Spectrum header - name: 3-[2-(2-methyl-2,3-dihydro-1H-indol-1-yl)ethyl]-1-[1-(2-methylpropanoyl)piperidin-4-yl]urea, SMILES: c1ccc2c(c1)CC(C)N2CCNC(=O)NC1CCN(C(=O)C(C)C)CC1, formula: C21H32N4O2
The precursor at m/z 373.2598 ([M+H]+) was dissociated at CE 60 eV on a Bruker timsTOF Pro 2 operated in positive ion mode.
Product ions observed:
mid [5–30 %] | 87.0553 [C3H7N2O+] 91.0547 [C7H7+] 98.0966 [C6H12N+] 106.0652 [C7H8N+] 117.0576 [C8H7N+] 130.0654 [C9H8N+] 131.0733 [C9H9N+] 132.0808 [C9H10N+] 144.0811 [C10H10N+] 145.0887 [C10H11N+] 154.1230 [C9H16NO+] 203.1184 [C12H15N2O+]
high [> 30 %] | 84.0806 [C5H10N+] 118.0655 [C8H8N+] 133.0890 [C9H11N+] 160.1126 [C11H14N+]
Ion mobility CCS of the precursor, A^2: 198.0
